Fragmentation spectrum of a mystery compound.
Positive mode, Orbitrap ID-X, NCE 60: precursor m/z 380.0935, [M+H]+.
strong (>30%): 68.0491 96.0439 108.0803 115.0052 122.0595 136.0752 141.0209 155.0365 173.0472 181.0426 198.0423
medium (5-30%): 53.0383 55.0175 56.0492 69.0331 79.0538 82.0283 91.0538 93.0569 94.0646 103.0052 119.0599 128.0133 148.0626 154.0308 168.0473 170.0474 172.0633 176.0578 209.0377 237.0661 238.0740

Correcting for [M+H]+, the parent compound comes out at 380.0935 - 1.0073 = 379.0862 Da.
Taking C16H18ClN5O2S from the 70 candidates at 5 ppm (-2.0 ppm error, RDBE 10).
My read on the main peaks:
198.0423 C8H9ClN3O+, loss of C8H10N2OS
181.0426 C8H9N2OS+, loss of C8H10ClN3O
155.0365 C7H8ClN2+, loss of C9H11N3O2S
141.0209 C6H6ClN2+, loss of C10H13N3O2S
136.0752 C8H10NO+, loss of C8H9ClN4OS
122.0595 C7H8NO+, loss of C9H11ClN4OS
96.0439 C5H6NO+, loss of C11H13ClN4OS
This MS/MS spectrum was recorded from Cc1cnc2n(c1=O)C(CC(=O)N1CC(Cn3cc(Cl)cn3)C1)CS2, which has the formula C16H18ClN5O2S.
